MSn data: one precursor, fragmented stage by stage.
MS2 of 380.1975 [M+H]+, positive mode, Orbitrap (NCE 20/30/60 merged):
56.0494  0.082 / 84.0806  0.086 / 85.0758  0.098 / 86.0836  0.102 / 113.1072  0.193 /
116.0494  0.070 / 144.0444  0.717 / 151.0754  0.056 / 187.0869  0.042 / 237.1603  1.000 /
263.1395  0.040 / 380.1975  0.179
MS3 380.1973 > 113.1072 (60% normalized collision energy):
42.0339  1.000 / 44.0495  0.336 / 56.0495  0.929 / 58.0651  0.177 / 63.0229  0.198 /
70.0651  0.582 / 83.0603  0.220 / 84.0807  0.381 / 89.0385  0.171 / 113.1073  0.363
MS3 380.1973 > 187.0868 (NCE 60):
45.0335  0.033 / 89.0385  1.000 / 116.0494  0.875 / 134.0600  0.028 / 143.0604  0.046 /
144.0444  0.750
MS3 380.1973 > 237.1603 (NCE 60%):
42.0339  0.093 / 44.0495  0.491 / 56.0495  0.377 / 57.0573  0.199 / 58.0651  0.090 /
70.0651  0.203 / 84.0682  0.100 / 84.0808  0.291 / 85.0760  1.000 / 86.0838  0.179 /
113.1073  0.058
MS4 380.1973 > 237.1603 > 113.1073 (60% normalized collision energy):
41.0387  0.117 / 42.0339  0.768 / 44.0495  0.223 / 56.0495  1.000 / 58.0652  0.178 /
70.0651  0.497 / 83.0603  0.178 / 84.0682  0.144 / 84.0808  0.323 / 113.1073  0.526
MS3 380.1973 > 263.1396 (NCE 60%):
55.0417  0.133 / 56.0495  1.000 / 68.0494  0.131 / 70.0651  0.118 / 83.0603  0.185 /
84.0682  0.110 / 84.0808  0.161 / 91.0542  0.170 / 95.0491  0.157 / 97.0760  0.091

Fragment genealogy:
C22H26N3O3+ -(C16H13NO3)-> C6H13N2+
C22H26N3O3+ -(C11H15NO2)-> C11H11N2O+
C22H26N3O3+ -(C9H5NO)-> C13H21N2O2+ -(C7H8O2)-> C6H13N2+
C22H26N3O3+ -(C8H7N)-> C14H19N2O3+
1. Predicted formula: C22H25N3O3
2. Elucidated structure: COc1ccc(OCCN2CCN(C(=O)c3cc4ccccc4[nH]3)CC2)cc1
